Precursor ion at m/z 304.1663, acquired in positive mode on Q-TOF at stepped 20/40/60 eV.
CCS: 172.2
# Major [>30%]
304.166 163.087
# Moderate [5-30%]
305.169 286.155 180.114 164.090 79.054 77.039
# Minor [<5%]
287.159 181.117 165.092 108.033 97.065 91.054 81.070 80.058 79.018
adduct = [M+H]+
formula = C16H21N3O3
smiles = N(C(=O)c1cc2n(n1)C(C)CCC2)C1CC(C(=O)O)C2CC12
